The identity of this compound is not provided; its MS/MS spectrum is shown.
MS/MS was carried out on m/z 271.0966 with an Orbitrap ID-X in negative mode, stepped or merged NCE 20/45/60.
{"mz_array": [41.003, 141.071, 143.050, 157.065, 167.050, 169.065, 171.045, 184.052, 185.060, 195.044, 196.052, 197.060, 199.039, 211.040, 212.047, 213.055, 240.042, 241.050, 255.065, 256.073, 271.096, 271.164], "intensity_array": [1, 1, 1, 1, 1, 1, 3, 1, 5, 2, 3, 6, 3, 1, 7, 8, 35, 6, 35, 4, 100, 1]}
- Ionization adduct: [M-H]-
- Molecular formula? C16H16O4
- What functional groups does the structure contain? phenol; methoxy; benzene ring
- Structural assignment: COc1cc(C=Cc2ccc(O)c(O)c2)cc(OC)c1
- Structure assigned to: 3'-Hydroxypterostilbene
- Which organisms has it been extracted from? Sphaerophysa salsula
